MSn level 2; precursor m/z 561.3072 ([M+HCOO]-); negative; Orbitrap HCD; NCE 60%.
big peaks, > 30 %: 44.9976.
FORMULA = C30H44O7
FRAGMENTS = 44.9976 CHO2-
NP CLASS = Terpenoids > Steroids > Cardenolides
SMILES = COC1CC(OC2CCC3(C)C(CCC45OC46CCC(C4=CC(=O)OC4)C6(C)CCC35)C2)OC(C)C1O
NAME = Adynerin
